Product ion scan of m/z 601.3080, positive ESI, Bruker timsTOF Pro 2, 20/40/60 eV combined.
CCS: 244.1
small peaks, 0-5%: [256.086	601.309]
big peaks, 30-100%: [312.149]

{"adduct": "[2M+Na]+", "formula": "C16H20FN3O", "groups": "amide; benzene ring; pyrazole; aryl fluoride", "smiles": "Cc1cc(C(=O)N(C)c2ccccc2F)nn1C(C)(C)C"}
